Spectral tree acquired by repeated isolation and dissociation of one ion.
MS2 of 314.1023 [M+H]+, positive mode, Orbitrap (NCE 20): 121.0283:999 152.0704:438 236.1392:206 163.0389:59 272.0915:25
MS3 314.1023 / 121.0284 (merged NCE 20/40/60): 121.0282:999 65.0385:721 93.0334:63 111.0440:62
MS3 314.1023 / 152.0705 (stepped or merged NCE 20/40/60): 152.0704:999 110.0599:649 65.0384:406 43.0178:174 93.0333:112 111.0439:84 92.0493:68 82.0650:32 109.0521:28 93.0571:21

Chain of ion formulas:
C17H16NO5+, minus C10H11NO3 gives C7H5O2+
C17H16NO5+, minus C9H6O3 gives C8H10NO2+
Q: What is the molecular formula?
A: C17H15NO5
Q: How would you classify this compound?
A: Phenylpropanoids and polyketides / Depsides and depsidones
Q: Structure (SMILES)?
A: CC(=O)Nc1ccc(OC(=O)c2ccccc2OC(C)=O)cc1
Q: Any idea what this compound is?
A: Benorilate
